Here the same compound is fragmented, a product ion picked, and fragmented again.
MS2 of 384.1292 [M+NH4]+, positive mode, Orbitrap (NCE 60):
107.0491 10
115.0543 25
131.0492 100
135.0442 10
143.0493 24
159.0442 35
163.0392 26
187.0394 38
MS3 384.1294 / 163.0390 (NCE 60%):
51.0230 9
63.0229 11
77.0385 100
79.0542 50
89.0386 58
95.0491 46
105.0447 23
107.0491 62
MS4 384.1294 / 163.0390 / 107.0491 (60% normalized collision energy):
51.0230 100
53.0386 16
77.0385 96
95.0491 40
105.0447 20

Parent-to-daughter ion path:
C17H22NO9+, minus C8H15NO6 gives C9H7O3+, minus C2O2 gives C7H7O+
- Identify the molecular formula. C17H18O9
- Structure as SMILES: O=C(O)C=Cc1ccc2occc2c1OC1OC(CO)C(O)C(O)C1O
